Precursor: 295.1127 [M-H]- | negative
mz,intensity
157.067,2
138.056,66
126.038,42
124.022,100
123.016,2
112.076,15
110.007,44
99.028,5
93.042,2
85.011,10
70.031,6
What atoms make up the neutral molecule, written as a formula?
C14H20N2O3S
Which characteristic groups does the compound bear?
carboxylic acid; amide; thiazole
Structure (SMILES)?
CCc1cnc(CCNC(=O)C2CCC(C(=O)O)C2)s1
MS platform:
Bruker timsTOF Pro 2
Collision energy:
60 eV
Collision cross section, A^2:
169.8
